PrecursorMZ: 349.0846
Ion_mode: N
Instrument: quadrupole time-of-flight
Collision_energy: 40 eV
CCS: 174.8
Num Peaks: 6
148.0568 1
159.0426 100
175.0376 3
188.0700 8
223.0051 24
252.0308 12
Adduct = [M-H]-
Fragments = 252.0308 C9H9F3NO2S-; 223.0051 C8H6F3O2S-; 159.0426 C8H6F3-
Formula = C14H17F3N2O3S
Smiles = FC(F)(F)c1cc(S(=O)(=O)N(C)CC(=O)NC2CC2)ccc1C
Name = N-cyclopropyl-2-[N-methyl-4-methyl-3-(trifluoromethyl)benzenesulfonamido]acetamide
